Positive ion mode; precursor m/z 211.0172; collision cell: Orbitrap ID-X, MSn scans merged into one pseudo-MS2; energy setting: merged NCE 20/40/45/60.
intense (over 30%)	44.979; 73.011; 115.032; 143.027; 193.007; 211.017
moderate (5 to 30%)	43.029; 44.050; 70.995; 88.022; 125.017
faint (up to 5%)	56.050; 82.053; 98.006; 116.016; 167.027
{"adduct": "[M+H]+", "formula": "C8H6N2O3S", "smiles": "Cc1csc2ncc(C(=O)O)c(=O)n12"}
